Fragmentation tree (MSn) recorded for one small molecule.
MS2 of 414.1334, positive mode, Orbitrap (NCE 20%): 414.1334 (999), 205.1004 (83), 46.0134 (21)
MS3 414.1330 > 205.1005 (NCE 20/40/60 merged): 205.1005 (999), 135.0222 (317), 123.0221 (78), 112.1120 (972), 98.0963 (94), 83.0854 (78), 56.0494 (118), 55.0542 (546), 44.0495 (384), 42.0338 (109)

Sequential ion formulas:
C18H28N3O2S3+ -(C10H11NS2)-> C8H17N2O2S+
- What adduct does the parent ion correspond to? [M+H]+
- From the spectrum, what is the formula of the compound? C18H27N3O2S3
- Name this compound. N-[2-(2-METHYLPIPERIDIN-1-YL)ETHYL]-5-[4-(PROPAN-2-YL)-1,3-THIAZOL-2-YL]THIOPHENE-2-SULFONAMIDE
- Candidate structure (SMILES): CC(C)c1csc(-c2ccc(S(=O)(=O)NCCN3CCCCC3C)s2)n1
